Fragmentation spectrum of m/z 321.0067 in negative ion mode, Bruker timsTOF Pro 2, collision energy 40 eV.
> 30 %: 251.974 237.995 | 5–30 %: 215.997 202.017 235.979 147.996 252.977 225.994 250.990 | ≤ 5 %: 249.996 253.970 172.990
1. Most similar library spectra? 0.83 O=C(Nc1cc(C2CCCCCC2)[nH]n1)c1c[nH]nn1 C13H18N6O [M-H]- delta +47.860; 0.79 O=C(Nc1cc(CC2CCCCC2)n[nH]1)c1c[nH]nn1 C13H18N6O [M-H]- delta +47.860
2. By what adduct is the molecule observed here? [M-H]-
3. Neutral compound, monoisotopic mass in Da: 322.0137
4. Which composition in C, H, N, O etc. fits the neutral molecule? C12H8Cl2N6O
5. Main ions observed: 251.974 C10H4Cl2N3O-, 237.995 C10H6Cl2N3-, 235.979 C10H4Cl2N3-, 225.994 C9H6Cl2N3-, 215.997 C10H3ClN3O-, 202.017 C10H5ClN3-
6. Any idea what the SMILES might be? O=C(Nc1cc(-c2cc(Cl)cc(Cl)c2)[nH]n1)c1c[nH]nn1
7. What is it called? N-[5-(3,5-dichlorophenyl)-1H-pyrazol-3-yl]-1H-1,2,3-triazole-4-carboxamide
